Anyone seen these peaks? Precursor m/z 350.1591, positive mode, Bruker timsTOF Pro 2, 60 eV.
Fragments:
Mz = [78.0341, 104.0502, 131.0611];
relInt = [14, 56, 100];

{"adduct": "[M+H]+", "neutral_mass": "349.1514", "precursor_ion": "C17H19F3N5+", "fragments": "131.0611 C8H7N2+; 104.0502 C7H6N+; 78.0341 C5H4N+", "formula": "C17H18F3N5", "rdbe": "10", "groups": "secondary amine, pyridine, imidazole, pyrazole, trifluoromethyl", "smiles": "FC(F)(F)c1cn2c(n1)CCC(CNCc1cnn3ccccc13)C2"}
